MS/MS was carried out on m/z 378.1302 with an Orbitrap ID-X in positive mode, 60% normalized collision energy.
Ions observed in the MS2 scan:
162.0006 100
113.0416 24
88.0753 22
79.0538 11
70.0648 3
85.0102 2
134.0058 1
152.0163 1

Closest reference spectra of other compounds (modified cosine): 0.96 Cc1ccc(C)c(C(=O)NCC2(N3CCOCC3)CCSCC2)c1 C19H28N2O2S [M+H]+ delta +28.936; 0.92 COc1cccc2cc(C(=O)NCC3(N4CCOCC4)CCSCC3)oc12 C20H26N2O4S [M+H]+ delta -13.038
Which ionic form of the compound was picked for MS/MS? [M+H]+
Elemental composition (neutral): C18H23N3O2S2
For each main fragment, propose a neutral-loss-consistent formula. 162.0006 C8H4NOS+; 113.0416 C6H9S+; 88.0753 C4H10NO+; 70.0648 C4H8N+
Predicted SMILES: O=C(NCC1(N2CCOCC2)CCSCC1)c1ccc2ncsc2c1
